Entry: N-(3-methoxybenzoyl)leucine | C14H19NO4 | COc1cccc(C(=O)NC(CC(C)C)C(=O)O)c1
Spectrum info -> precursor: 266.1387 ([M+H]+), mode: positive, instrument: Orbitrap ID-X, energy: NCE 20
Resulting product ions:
135.0437 100
86.0960 11
220.1333 7
